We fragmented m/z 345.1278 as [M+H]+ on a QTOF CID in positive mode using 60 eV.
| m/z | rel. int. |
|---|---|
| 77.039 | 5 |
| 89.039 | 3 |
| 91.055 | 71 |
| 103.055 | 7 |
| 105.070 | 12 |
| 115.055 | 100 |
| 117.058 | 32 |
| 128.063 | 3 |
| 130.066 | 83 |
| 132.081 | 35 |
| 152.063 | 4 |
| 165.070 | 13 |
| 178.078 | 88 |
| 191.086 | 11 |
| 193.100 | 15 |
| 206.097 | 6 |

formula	C18H20N2O3S
diagnostic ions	91.055 = benzyl/tropylium, 77.039 = phenyl
smiles	C1C(c2ccccc2)c2ccccc2CN1C(=O)CS(=O)(=O)NC
